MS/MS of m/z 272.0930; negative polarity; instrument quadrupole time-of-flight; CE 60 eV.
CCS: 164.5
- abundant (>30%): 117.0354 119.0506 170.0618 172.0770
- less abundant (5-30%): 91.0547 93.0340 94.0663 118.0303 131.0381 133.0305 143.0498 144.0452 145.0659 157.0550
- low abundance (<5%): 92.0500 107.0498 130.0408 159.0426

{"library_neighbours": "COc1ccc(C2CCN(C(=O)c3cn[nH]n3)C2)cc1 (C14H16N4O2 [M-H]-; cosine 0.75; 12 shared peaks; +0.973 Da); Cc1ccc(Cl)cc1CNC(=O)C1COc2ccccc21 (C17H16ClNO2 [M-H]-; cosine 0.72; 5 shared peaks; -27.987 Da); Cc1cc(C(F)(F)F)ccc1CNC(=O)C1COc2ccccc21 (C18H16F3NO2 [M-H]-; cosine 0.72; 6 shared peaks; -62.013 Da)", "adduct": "[M-H]-", "formula": "C15H15NO4", "fragments": "172.0770 C11H10NO-; 170.0618 C11H8NO-; 119.0506 C8H7O-; 117.0354 C8H5O-; 93.0340 C6H5O-", "rdbe": "9", "groups": "carboxylic acid, amide, benzene ring, piperidine, furan", "smiles": "O=C(O)C1CCCCN1C(=O)c1coc2ccccc12"}
